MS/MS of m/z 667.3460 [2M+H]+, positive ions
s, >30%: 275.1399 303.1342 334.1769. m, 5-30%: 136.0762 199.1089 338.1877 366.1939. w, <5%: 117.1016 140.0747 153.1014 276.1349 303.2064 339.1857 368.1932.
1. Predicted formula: C17H23N3O4
2. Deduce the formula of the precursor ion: C34H47N6O8+
3. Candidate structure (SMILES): CCN(CC(=O)NC)C(=O)C1CC(=O)N(c2ccc(OC)cc2)C1
4. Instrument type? Bruker timsTOF Pro 2
5. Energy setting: 40 eV
6. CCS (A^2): 249.9
